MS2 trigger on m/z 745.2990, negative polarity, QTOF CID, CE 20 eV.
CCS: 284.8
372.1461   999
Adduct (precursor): [2M-H]-. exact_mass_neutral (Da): 373.1539. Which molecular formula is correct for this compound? C21H19N5O2.
